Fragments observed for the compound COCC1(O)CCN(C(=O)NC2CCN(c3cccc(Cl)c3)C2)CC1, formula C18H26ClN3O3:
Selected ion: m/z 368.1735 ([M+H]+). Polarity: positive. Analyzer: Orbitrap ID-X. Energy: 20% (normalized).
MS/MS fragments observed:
strong (>30%): 146.1172 [C7H16NO2+] 223.0633 [C11H12ClN2O+]
medium (5-30%): 96.0803 [C6H10N+] 128.1067 [C7H14NO+] 368.1729 [C18H27ClN3O3+]
weak (<5%): 168.0766
